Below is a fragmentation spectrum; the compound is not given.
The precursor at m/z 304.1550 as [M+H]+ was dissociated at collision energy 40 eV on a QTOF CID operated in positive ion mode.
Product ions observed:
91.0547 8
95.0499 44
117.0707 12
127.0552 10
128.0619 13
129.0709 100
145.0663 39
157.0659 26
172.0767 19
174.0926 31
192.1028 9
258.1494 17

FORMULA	C17H21NO4
SMILES	O=C(O)C1CN(C(=O)C2(O)CCCC2)CC1c1ccccc1
NAME	rac-(3R,4S)-1-(1-hydroxycyclopentanecarbonyl)-4-phenylpyrrolidine-3-carboxylic acid
